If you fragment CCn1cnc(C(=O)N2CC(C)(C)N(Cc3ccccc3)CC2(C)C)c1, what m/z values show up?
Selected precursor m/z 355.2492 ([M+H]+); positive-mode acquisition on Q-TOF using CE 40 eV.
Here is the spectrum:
# Large, above 30% of base peak
123.056 [C6H7N2O+]
# Medium, 5-30%
91.055 [C7H7+],95.025 [C4H3N2O+],162.129 [C11H16N+],176.119 [C10H14N3+],194.130 [C10H16N3O+]
# Small, below 5%
112.113 [C7H14N+],141.067,187.124 [C12H15N2+],248.177 [C14H22N3O+],284.177 [C17H22N3O+],337.239 [C21H29N4+]
